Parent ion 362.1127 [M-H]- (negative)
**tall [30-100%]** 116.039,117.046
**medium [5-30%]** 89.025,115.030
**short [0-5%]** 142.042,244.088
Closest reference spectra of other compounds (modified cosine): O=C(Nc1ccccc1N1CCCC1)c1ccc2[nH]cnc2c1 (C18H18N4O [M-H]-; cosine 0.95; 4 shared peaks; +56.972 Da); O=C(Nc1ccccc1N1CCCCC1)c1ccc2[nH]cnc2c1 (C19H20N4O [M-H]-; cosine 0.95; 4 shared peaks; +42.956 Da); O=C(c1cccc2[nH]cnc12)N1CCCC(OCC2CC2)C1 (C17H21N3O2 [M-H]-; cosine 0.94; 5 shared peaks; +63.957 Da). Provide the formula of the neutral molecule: C18H16F3N3O2. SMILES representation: O=C(NCc1ccc(COCC(F)(F)F)cc1)c1ccc2[nH]cnc2c1. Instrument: Bruker timsTOF Pro 2. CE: 60 eV. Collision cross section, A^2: 199.1.
